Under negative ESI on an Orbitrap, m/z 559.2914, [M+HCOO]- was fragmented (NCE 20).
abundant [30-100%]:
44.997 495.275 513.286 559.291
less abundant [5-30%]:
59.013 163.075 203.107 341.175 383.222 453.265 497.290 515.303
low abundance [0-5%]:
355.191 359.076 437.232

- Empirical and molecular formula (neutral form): C30H42O7
- Assign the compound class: Lipids and lipid-like molecules > Steroids and steroid derivatives
- Structure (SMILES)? CC(C)(O)C=CC(=O)C(C)(O)C1C(O)CC2(C)C3CC=C4C(C=C(O)C(=O)C4(C)C)C3(C)C(=O)CC12C
- State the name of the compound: Cucurbitacin I
